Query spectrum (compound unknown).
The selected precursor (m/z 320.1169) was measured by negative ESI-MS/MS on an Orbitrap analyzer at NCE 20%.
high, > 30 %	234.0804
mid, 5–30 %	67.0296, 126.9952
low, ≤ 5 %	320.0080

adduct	[M-H]-
neutral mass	321.1244
precursor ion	C16H19ClN3O2-
fragments	126.9952 C6H4ClO-; 67.0296 C3H3N2-
formula	C16H20ClN3O2
smiles	CC(C)(Oc1ccc(Cl)cc1)C(=O)NCCCn1ccnc1
name	2-(4-chlorophenoxy)-N-[3-(1H-imidazol-1-yl)propyl]-2-methylpropanamide
